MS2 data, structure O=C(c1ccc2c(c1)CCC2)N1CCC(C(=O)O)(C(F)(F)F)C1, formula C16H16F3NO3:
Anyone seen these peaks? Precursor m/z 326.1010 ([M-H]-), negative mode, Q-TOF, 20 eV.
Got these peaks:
Large, > 30 %: m/z 262.1052
Medium, 5–30 %: m/z 242.0983 282.1109
Small, ≤ 5 %: m/z 160.0770
CCS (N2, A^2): 177.0
